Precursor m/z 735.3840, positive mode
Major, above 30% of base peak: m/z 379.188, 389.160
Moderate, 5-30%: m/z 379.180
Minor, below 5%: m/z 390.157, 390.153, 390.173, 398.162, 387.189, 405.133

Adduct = [2M+Na]+
Formula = C18H24N6O2
Rdbe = 10
Instrument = Bruker timsTOF Pro 2
Collision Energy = 20 eV
Ccs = 257.7
